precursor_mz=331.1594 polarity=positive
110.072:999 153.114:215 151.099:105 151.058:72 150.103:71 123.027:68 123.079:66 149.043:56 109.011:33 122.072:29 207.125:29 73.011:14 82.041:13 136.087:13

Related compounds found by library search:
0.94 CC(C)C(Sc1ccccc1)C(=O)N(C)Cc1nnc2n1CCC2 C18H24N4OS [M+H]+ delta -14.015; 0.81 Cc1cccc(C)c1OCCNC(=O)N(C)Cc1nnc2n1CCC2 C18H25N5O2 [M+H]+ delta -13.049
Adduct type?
[M+H]+
Candidate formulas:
C12H26O10 (-1.4 ppm), C17H22N4OS (+2.1 ppm), C12H17F3N8 (-2.1 ppm); 45 CHNOPSFCl formulas within 10 ppm
What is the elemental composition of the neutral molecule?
C17H22N4OS
Ion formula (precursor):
C17H23N4OS+
Substructure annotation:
amide, thioether, benzene ring
Any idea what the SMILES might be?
CCC(Sc1ccccc1)C(=O)N(C)Cc1nnc2n1CCC2
Instrument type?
Bruker timsTOF Pro 2
Which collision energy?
40 eV
Collision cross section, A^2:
174.7
